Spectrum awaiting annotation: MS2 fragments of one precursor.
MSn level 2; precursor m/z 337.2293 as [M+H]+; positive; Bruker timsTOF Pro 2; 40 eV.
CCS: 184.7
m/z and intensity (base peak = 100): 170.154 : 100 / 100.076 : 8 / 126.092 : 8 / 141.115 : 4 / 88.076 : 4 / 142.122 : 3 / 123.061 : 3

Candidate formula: C19H29FN2O2. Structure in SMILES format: CCC(CC)C(C(=O)NCc1ccc(F)c(C)c1)N1CCOCC1.
